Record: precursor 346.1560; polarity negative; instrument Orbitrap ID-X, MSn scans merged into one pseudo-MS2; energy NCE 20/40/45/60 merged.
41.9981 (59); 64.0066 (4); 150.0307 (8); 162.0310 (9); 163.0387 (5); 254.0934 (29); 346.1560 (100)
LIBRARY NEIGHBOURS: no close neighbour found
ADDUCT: [M-H]-
NEUTRAL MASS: 347.1634
CANDIDATE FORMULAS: C21H21N3O2 (-0.3 ppm), C14H26F4NO2P (-1.3 ppm), C11H27FN3O6P (+3.2 ppm); 23 CHNOPSFCl formulas within 5 ppm
FORMULA: C21H21N3O2
PRECURSOR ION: C21H20N3O2-
FRAGMENTS: 254.0934 C14H12N3O2-; 162.0310 C7H4N3O2-; 41.9981 CNO-
DIAGNOSTIC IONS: 41.9981 = cyanate
SMILES: c1ccc(C)c(C2NC(=O)NC3=C2C(=O)N(CCc2ccccc2)C3)c1
